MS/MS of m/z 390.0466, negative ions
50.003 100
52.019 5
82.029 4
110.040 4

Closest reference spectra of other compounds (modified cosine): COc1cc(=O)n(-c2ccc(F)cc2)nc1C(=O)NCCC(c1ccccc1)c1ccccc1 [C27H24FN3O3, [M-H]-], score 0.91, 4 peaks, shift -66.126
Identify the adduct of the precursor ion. [M-H]-
What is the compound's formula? C18H12ClF2N3O3
In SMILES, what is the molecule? COc1cc(=O)n(-c2ccc(F)cc2)nc1C(=O)Nc1ccc(F)c(Cl)c1
Instrument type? Orbitrap ID-X
CE: NCE 60
